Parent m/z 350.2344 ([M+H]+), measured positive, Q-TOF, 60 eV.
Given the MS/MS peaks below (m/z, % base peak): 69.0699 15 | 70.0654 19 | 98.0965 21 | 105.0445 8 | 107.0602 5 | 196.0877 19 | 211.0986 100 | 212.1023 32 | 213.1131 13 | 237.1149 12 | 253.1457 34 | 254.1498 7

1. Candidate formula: C21H27N5
2. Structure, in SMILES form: c1cncc(-c2nc3c(c(NCC4CCN4C4CCCC4)n2)CCC3)c1
